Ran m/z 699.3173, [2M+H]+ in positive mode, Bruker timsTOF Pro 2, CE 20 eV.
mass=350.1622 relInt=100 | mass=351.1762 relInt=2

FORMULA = C19H19N5O2
FRAGMENTS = 350.1622 C19H20N5O2+
